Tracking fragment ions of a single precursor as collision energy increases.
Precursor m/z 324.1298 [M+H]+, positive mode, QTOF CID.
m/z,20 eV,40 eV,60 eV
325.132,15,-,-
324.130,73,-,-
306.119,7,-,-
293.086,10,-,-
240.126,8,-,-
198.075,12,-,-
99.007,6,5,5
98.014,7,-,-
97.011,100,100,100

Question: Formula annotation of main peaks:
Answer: 198.075 C10H13FNS+; 97.011 C5H5S+
Question: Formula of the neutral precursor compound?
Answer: C14H18FN5OS
Question: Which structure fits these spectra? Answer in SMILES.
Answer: CN(CC1CC(F)CN1Cc1cccs1)C(=O)c1nc[nH]n1
